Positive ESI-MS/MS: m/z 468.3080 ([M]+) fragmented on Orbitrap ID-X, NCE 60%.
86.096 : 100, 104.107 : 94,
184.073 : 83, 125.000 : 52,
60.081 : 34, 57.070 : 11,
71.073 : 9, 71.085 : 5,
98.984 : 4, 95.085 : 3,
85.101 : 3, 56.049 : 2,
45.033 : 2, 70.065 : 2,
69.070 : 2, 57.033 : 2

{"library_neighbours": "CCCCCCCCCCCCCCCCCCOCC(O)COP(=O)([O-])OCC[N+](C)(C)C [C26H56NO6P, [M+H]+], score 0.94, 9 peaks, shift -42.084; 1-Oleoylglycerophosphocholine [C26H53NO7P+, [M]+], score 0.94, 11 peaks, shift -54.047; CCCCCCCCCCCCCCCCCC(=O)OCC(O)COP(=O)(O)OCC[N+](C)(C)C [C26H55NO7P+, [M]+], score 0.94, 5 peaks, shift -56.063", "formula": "C22H47NO7P+", "fragments": "184.073 C5H15NO4P+, 125.000 C2H6O4P+, 104.107 C5H14NO+, 86.096 C5H12N+, 60.081 C3H10N+", "class": "Glycerophospholipids", "np_class": "Fatty acids / Glycerophospholipids / Glycerophosphocholines", "name": "1-Myristoyl-sn-glycero-3-phosphocholine", "smiles": "CCCCCCCCCCCCCC(=O)OCC(O)COP(=O)(O)OCC[N+](C)(C)C", "reported_from": "Homo sapiens"}
